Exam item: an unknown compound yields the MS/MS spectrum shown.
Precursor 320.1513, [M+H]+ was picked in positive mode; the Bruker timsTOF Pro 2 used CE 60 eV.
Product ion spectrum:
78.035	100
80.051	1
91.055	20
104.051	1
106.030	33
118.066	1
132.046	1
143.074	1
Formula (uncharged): C18H17N5O
Enter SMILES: O=C(c1cccnc1)N1CCn2c(Cc3ccccc3)nnc2C1
